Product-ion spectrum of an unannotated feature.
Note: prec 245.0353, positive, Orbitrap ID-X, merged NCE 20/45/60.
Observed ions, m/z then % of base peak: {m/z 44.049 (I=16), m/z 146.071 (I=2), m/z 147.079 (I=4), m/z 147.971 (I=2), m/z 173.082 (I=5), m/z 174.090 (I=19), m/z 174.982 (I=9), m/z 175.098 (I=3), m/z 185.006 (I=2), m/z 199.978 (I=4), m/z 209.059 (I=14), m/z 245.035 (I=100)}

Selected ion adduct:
[M+H]+
Formula:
C9H10Cl2N4
Class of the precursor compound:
Halobenzenes
Annotated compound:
apraclonidine
Enter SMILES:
Nc1cc(Cl)c(NC2=NCCN2)c(Cl)c1
